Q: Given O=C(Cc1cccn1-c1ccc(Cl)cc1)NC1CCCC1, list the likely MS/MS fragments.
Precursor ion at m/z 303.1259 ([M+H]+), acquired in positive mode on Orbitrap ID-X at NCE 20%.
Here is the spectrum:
moz=86.096; int=94
moz=190.042; int=100
moz=192.057; int=6
moz=202.042; int=5
moz=218.037; int=10
moz=235.064; int=11
moz=303.126; int=61
